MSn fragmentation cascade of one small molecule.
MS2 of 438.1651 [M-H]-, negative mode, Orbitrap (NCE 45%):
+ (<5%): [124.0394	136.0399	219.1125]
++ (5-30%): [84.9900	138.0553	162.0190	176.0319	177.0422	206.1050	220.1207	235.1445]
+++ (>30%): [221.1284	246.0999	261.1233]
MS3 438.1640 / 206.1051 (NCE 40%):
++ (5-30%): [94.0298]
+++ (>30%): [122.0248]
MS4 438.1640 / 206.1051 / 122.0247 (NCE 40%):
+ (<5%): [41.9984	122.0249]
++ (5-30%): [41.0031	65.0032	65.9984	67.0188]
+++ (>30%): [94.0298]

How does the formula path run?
C21H23F3N3O4-, minus C10H9F3NO2 gives C11H14N2O2-, minus C5H10N gives C6H4NO2-
Formula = C21H24F3N3O4
Smiles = COc1cn(CC(=O)Nc2ccc(OC(F)(F)F)cc2)c(CN2CCCCC2)cc1=O
